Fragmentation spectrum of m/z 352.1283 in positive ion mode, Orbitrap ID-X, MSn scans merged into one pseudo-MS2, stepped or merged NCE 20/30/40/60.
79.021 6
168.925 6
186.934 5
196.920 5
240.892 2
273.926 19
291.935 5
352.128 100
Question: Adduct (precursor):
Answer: [M+Na]+
Question: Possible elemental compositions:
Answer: C13H26F2NO2PS (+0.3 ppm), C18H15N7 (+0.6 ppm), C11H25Cl2N5O2 (+1.7 ppm), C9H24ClN7O2S (-3.0 ppm), C17H25ClFNS (+3.2 ppm); 24 CHNOPSFCl formulas within 5 ppm
Question: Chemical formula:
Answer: C18H15N7
